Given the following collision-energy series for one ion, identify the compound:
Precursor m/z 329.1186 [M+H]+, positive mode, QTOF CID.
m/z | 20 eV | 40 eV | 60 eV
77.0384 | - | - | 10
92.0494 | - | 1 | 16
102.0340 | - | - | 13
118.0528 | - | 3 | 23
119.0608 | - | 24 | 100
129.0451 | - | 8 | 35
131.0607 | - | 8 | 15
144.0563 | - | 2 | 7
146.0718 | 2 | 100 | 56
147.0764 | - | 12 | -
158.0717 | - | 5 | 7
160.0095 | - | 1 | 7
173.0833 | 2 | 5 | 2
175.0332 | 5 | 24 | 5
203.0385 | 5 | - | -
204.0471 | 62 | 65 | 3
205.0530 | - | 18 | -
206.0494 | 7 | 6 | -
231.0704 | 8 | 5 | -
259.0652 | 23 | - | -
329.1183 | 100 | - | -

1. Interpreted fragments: 77.0384 C6H5+
2. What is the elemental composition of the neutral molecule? C15H16N6OS
3. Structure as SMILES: CCc1noc(C(C)Sc2nnc3n(C)c4ccccc4n23)n1
